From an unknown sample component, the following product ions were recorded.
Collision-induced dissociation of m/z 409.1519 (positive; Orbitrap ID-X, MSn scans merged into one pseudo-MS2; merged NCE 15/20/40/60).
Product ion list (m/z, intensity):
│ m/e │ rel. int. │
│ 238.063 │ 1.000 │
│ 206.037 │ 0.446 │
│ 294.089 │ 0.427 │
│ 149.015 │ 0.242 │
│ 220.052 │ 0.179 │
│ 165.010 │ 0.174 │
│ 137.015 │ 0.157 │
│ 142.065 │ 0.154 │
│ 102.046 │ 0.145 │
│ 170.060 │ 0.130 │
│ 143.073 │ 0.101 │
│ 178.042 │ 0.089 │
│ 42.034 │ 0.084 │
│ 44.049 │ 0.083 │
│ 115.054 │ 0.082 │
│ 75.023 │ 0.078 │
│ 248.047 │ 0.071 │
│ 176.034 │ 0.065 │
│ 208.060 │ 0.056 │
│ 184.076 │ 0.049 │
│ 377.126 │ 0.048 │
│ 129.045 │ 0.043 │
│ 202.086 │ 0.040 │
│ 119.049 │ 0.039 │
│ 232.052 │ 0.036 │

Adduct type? [M+H]+. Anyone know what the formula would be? C20H25ClN2O5. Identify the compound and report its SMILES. C(OCCN)C1=C(C(=O)OCC)C(c2ccccc2Cl)C(C(=O)OC)=C(C)N1. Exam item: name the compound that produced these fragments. Levamlodipine.
